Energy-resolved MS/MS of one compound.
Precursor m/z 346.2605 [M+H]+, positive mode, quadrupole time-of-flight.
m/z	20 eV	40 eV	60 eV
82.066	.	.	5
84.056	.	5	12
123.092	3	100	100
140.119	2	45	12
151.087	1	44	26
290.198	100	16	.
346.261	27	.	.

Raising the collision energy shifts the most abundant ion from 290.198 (C15H24N5O+) to 123.092 (C7H11N2+).
formula: C19H31N5O
smiles: Cc1nn(C)c(C)c1CC(=O)Nc1cc(C(C)(C)C)nn1C(C)(C)C
